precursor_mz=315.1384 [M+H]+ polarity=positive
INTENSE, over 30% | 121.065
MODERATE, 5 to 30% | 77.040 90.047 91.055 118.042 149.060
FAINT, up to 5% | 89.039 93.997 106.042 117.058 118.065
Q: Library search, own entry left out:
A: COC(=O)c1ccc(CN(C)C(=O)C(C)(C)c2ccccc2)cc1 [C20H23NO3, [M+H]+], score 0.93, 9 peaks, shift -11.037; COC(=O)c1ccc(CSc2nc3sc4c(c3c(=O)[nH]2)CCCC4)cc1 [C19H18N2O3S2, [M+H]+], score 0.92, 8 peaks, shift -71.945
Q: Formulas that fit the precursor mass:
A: C13H20FN4O2P (+1.1 ppm), C14H22N2O4S (+3.5 ppm), C12H24F2N2OS2 (+4.2 ppm), C12H24FO6P (+5.3 ppm); 48 CHNOPSFCl formulas within 10 ppm
Q: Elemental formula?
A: C14H22N2O4S
Q: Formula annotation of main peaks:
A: 149.060 C9H9O2+; 121.065 C8H9O+; 118.042 C8H6O+; 117.058 C8H7N+; 93.997 CH4NO2S+; 91.055 C7H7+; 90.047 C7H6+; 77.040 C6H5+
Q: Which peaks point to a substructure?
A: 91.055 = benzyl/tropylium; 77.040 = phenyl
Q: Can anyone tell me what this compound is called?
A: methyl 4-({methyl[methyl(propan-2-yl)sulfamoyl]amino}methyl)benzoate
Q: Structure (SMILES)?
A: COC(=O)c1ccc(CN(C)S(=O)(=O)N(C)C(C)C)cc1
Q: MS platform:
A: Bruker timsTOF Pro 2
Q: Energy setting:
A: 60 eV
Q: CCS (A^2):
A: 165.4
